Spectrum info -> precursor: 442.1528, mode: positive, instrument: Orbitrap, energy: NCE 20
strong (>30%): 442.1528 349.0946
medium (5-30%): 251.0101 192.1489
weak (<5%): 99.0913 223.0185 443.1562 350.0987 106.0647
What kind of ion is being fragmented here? [M+H]+
Candidate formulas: C23H24ClN3O4 (0.0 ppm), C10H23ClF3N9O5 (-1.7 ppm), C13H30ClF2N5O3S2 (+1.9 ppm), C24H19N5O4 (+4.1 ppm), C21H20F5N3O2 (-4.6 ppm); 107 CHNOPSFCl formulas within 5 ppm
Which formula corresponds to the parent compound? C23H24ClN3O4
Ion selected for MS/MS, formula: C23H25ClN3O4+
Major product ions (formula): 349.0946 C17H18ClN2O4+; 251.0101 C12H8ClO4+; 192.1489 C11H18N3+
Can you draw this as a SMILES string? Cc1c(CC(=O)N2CCN(CCc3ccccn3)CC2)c(=O)oc2cc(O)c(Cl)cc12
